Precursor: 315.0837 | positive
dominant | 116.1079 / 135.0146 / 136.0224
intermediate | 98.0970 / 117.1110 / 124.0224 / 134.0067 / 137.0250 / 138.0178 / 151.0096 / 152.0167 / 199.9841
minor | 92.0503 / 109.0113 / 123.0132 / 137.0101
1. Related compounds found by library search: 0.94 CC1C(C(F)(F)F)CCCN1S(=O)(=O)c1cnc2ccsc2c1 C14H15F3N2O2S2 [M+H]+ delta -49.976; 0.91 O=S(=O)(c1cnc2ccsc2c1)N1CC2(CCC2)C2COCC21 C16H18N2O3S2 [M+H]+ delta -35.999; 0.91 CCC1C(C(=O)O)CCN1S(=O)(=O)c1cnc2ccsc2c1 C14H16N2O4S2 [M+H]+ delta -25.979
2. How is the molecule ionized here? [M+H]+
3. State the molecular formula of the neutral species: C13H18N2O3S2
4. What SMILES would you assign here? CCCCN(CCO)S(=O)(=O)c1cnc2ccsc2c1
5. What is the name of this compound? N-butyl-N-(2-hydroxyethyl)thieno[3,2-b]pyridine-6-sulfonamide
6. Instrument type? Bruker timsTOF Pro 2
7. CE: 40 eV
8. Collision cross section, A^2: 171.4
